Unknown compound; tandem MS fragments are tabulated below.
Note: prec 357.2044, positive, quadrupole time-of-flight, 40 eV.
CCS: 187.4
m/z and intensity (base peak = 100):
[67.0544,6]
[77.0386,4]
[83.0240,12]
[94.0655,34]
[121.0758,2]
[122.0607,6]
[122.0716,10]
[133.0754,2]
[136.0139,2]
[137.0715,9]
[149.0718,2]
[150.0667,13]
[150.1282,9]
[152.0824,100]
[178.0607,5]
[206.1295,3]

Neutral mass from [M+H]+: 357.2044 - 1.0073 = 356.1971 Da.
Elemental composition C18H24N6O2 (+2.9 ppm, RDBE 10), picked from 48 formulas within 10 ppm.
Explained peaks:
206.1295 C11H16N3O+, loss of C7H9N3O
178.0607 C8H8N3O2+, loss of C10H17N3
152.0824 C7H10N3O+, loss of C11H15N3O
150.0667 C7H8N3O+, loss of C11H17N3O
122.0716 C6H8N3+, loss of C12H17N3O2
94.0655 C6H8N+, loss of C12H17N5O2
83.0240 C3H3N2O+, loss of C15H22N4O
All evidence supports C18H24N6O2 with the connectivity n1c(-c2noc(C3CCc4nnn(CC(C)C)c4C3)n2)coc1CCC.
